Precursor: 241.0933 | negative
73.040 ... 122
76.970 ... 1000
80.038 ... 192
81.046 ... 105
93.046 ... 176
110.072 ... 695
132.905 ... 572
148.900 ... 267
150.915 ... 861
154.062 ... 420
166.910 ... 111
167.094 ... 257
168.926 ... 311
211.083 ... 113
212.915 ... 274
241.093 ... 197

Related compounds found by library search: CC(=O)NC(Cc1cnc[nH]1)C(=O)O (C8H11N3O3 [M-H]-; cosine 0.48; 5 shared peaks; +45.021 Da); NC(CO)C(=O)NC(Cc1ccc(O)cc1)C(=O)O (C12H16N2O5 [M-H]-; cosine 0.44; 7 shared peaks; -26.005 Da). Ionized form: [M-H]-. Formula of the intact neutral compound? C9H14N4O4. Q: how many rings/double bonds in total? 5. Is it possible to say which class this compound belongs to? Organic acids and derivatives > Carboxylic acids and derivatives > Amino acids, peptides, and analogues. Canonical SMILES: NC(CO)C(=O)NC(Cc1cnc[nH]1)C(=O)O. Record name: Ser-His. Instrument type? Orbitrap ID-X, MSn scans merged into one pseudo-MS2. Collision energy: merged NCE 20/30/40/60.
